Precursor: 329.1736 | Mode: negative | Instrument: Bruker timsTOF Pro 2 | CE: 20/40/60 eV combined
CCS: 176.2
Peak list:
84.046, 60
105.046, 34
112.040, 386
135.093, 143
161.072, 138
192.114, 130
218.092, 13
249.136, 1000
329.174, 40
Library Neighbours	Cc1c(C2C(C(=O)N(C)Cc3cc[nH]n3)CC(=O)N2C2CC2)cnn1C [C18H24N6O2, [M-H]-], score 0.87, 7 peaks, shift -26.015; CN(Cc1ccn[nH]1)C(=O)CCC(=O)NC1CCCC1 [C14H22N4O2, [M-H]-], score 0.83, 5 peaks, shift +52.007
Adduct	[M-H]-
Formula	C16H22N6O2
Precursor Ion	C16H21N6O2-
Fragments	249.136 C12H17N4O2-; 135.093 C8H11N2-; 112.040 C5H6NO2-
Smiles	Cc1c(C2C(C(=O)N(C)Cc3ncc[nH]3)CC(=O)N2C)cnn1C
